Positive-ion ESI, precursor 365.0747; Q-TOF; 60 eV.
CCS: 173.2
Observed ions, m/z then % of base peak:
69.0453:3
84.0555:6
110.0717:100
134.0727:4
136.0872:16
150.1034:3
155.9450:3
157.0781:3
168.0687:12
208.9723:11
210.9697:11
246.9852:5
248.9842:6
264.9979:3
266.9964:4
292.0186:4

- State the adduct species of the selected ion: [M+H]+
- Neutral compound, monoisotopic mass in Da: 364.0647
- State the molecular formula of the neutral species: C14H17BrN6O
- Top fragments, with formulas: 208.9723 C8H6BrN2+; 136.0872 C7H10N3+; 110.0717 C5H8N3+
- What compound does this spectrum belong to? 5-bromo-3-[3-(4-methyl-4H-1,2,4-triazol-3-yl)piperidin-1-yl]pyridine-2-carboxamide
- Elucidated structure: Cn1cnnc1C1CCCN(c2cc(Br)cnc2C(N)=O)C1
